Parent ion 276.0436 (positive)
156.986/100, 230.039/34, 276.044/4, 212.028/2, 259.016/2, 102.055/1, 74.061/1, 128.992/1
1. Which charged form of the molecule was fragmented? [M+H]+
2. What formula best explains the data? C11H11ClFNO4
3. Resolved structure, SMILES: CC(O)(CNC(=O)c1ccc(F)c(Cl)c1)C(=O)O
4. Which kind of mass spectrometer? Bruker timsTOF Pro 2
5. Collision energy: 20 eV
6. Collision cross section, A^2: 158.0
